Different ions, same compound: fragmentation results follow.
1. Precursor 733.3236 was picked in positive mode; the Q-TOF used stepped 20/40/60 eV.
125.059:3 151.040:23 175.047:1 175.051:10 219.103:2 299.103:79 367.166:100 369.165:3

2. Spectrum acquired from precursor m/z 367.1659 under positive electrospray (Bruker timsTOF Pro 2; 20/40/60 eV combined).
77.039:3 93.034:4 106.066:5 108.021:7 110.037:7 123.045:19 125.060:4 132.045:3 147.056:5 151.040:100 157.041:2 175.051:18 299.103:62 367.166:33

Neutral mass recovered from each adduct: 366.1582 from 733.3236 as [2M+H]+; 366.1586 from 367.1659 as [M+H]+.
Q: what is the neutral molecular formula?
C21H22N2O4
Peak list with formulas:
from the [2M+H]+ precursor, 367.166 C21H23N2O4+; 299.103 C16H15N2O4+; 175.051 C9H7N2O2+; 151.040 C8H7O3+; 125.059 C7H9O2+
Which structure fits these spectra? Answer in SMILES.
COc1cc(C(=O)Nc2ccc3c(c2)C(=O)NC3)ccc1OC1CCCC1
